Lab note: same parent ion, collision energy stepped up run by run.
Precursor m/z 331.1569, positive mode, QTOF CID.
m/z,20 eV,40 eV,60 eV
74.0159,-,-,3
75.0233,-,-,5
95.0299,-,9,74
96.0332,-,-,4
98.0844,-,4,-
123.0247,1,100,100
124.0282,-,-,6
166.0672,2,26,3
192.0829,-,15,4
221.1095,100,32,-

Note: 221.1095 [C12H14FN2O+] is the top peak at low CE, replaced by 123.0247 [C7H4FO+] once the energy is high.
Ion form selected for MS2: [M+H]+
Formula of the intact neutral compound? C17H19FN4O2
Proposed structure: c1ccc(C(=O)N2CCN(Cc3nc(C4CC4)no3)CC2)cc1F
